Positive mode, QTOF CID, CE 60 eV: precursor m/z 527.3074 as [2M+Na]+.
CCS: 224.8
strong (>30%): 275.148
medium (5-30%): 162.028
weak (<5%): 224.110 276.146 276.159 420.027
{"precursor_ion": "C24H40N8NaO4+", "formula": "C12H20N4O2", "smiles": "Cc1noc(CNC(=O)N(C)C2CCCCC2)n1"}
